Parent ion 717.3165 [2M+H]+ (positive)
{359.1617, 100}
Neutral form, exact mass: 358.1542. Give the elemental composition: C20H18N6O. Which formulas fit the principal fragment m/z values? 359.1617 C20H19N6O+. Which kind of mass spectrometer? Bruker timsTOF Pro 2. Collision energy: 40 eV. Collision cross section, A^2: 267.0.
